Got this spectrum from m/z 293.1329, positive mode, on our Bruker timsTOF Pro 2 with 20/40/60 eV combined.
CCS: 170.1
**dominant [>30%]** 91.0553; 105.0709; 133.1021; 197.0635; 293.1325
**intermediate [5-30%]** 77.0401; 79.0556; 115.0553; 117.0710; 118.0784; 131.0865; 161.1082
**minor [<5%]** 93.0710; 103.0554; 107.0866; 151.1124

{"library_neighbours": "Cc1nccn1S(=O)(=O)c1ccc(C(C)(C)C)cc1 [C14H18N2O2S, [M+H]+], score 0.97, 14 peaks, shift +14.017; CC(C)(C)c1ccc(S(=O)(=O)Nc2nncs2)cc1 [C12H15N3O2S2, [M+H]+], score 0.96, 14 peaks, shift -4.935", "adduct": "[M+H]+", "neutral_mass": "292.1245", "candidate_formulas": "C10H15F3N6O (-1.1 ppm), C15H17F5 (+2.0 ppm), C15H20N2O2S (+3.7 ppm), C7H16F4N6O2 (-5.0 ppm), C12H21F5S (-9.5 ppm); 30 CHNOPSFCl formulas within 10 ppm", "formula": "C15H20N2O2S", "rdbe": "7", "smiles": "CCc1nccn1S(=O)(=O)c1ccc(C(C)(C)C)cc1", "name": "1-(4-tert-butylbenzenesulfonyl)-2-ethyl-1H-imidazole"}
